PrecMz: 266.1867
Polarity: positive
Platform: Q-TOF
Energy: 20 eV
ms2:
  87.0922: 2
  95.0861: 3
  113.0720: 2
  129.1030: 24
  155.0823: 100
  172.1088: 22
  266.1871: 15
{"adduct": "[M+H]+", "formula": "C14H23N3O2", "precursor_ion": "C14H24N3O2+", "rdbe": "5", "smiles": "CC(=O)NC1CCN(C(=O)NCC2=CCCCC2)C1"}
